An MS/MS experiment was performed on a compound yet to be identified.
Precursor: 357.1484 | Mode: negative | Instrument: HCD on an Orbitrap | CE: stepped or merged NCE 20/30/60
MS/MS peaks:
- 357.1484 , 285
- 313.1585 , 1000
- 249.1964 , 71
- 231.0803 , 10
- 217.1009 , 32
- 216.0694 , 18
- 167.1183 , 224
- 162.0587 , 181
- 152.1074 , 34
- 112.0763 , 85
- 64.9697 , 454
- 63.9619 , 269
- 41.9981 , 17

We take [M-H]-, so the intact neutral weighs 357.1484 + 1.0073 = 358.1557 Da.
Within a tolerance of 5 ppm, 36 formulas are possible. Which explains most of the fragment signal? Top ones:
C14H28F2N2O2S2 -1.0 ppm, 100%
C10H27N6O4PS +1.3 ppm, 100%
C16H26N2O5S -1.6 ppm, 100%
C13H27FN2O6S -4.8 ppm, 100%
Rather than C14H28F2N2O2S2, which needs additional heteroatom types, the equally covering C16H26N2O5S is selected (-1.6 ppm, RDBE 5).
Can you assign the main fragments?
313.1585 C15H25N2O3S-, loss of carbon dioxide (CO2)
217.1009 C9H17N2O2S-, loss of C7H8O3
162.0587 C6H12NO2S-, loss of C10H13NO3
152.1074 C9H14NO-, loss of C7H11NO4S
112.0763 C6H10NO-, loss of C10H15NO4S
64.9697 HO2S-, loss of C16H24N2O3
63.9619 O2S-, loss of C16H25N2O3
Assign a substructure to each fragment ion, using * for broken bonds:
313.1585 *C1CCN(S(=O)(=O)C2CN(C(=O)C3CCCC3)C2)C1CC
217.1009 *C1CCN(S(=O)(=O)C2CN(*)C2)C1CC
162.0587 *C1CCN(S(*)(=O)=O)C1CC
152.1074 *C1CN(C(=O)C2CCCC2)C1
The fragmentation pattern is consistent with CCC1C(C(=O)O)CCN1S(=O)(=O)C1CN(C(=O)C2CCCC2)C1, formula C16H26N2O5S.
